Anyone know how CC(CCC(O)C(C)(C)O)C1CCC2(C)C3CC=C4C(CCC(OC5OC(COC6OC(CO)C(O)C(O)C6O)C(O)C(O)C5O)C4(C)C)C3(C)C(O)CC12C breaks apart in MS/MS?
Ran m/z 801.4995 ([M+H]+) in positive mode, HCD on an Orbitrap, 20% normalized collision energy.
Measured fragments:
m/z        Abund      Annotation
--------------------------------
145.0497   100        C6H9O4+
441.3741   80         C30H49O2+
423.3634   79         C30H47O+
85.0282    78         C4H5O2+
189.1639   45         C14H21+
203.1801   37         C15H23+
127.1116   34         C8H15O+
159.1176   34         C12H15+
